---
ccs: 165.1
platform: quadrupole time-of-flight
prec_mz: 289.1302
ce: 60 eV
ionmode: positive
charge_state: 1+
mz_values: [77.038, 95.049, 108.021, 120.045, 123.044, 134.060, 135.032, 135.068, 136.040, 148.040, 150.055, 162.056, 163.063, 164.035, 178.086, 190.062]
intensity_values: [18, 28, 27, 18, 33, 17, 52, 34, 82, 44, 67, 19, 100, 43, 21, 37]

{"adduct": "[M+H]+", "formula": "C14H16N4O3", "smiles": "c1nnn(C)c1C(=O)N1CC(C)Oc2ccc(OC)cc21"}
